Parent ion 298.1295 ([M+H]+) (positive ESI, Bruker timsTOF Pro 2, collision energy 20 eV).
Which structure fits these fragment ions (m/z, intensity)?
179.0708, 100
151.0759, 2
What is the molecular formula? C14H19NO6
Connectivity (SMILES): COc1cc(C(=O)NCC(C)(O)C(=O)O)cc(OC)c1C
